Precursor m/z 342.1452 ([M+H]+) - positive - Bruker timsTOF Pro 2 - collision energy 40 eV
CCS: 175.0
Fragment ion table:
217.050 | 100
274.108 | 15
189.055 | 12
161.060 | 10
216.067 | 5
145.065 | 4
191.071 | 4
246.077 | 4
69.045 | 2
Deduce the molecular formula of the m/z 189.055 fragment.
C11H9O3+
Identify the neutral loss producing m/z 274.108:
C3H4N2
Write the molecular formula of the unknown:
C18H19N3O4
Which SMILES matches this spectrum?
COc1ccc2c(CC(=O)NCCCn3ccnc3)cc(=O)oc2c1
